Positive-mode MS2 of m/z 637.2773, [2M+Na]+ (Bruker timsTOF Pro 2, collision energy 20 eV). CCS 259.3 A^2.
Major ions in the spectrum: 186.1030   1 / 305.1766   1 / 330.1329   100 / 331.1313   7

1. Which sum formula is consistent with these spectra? C17H17N5O
2. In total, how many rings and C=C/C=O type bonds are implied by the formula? 12
3. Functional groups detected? nitrile, urea, benzene ring, pyrimidine
4. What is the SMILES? Cc1ccnc(C(NC(=O)Nc2ccc(C#N)cc2)C2CC2)n1
